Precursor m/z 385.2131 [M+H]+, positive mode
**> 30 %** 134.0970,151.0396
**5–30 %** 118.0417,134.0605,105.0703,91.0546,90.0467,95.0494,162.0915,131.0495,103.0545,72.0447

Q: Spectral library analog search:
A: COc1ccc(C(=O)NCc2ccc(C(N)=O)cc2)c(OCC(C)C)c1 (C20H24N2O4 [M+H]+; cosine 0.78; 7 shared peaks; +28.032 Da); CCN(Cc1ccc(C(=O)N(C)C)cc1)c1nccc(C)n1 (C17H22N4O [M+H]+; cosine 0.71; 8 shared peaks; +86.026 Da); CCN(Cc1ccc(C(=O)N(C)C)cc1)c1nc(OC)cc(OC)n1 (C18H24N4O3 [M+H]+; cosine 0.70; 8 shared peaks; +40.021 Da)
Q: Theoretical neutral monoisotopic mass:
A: 384.2049
Q: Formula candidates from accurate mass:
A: C15H34ClN4O3P (+0.3 ppm), C18H35F2O2PS (-1.4 ppm), C22H28N2O4 (+2.4 ppm), C16H33FN2O5S (-9.4 ppm), C20H28N6S (-9.9 ppm); 65 CHNOPSFCl formulas within 10 ppm
Q: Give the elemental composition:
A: C22H28N2O4
Q: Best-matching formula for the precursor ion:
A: C22H29N2O4+
Q: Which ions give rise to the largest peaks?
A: 151.0396 C8H7O3+, 134.0970 C9H12N+, 118.0417 C8H6O+
Q: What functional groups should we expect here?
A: amide; methoxy; benzene ring
Q: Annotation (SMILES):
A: c1cc(OC)cc(OCC(C)C)c1C(=O)NCc1ccc(C(=O)N(C)C)cc1
Q: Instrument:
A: Bruker timsTOF Pro 2
Q: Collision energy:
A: 60 eV
Q: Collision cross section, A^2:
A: 206.4
